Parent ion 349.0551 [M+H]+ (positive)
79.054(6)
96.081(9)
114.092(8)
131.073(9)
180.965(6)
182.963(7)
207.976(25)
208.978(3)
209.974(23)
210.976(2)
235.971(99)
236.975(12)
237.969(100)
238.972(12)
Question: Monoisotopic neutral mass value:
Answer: 348.0473
Question: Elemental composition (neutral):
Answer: C16H17BrN2O2
Question: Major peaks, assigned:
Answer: 235.971 C10H7BrNO+, 207.976 C9H7BrN+, 131.073 C9H9N+, 114.092 C6H12NO+, 96.081 C6H10N+, 79.054 C6H7+
Question: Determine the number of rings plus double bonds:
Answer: 9
Question: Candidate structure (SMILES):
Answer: Cc1ccc(Br)c2[nH]c(C(=O)NC3CC4CCC3O4)cc12
Question: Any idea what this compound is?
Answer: rac-7-bromo-4-methyl-N-[(1R,2S,4S)-7-oxabicyclo[2.2.1]heptan-2-yl]-1H-indole-2-carboxamide
Question: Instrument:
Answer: Bruker timsTOF Pro 2
Question: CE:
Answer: 40 eV
Question: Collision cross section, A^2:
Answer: 174.3
